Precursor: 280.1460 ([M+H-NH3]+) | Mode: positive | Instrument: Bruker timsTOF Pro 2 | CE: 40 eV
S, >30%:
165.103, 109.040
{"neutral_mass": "296.1649", "formula": "C14H21FN4O2", "precursor_ion": "C14H19FN3O2+", "fragments": "109.040 C5H5N2O+", "smiles": "Cc1c(C(=O)N2CC(F)CC2C(N)=O)cnn1CC(C)C", "name": "(2S,4R)-4-fluoro-1-[5-methyl-1-(2-methylpropyl)-1H-pyrazole-4-carbonyl]pyrrolidine-2-carboxamide"}
